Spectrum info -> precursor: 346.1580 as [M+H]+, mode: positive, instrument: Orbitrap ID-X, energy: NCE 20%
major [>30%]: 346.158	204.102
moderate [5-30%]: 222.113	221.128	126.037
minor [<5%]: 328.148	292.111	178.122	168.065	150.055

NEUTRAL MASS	345.1511
FORMULA	C18H23N3O2S
FRAGMENTS	221.128 C12H17N2O2+; 204.102 C12H14NO2+; 126.037 C6H8NS+
SMILES	c1c(C)c(C(=O)NCCc2csc(C)n2)c(=O)n(CC2CC2)c1C
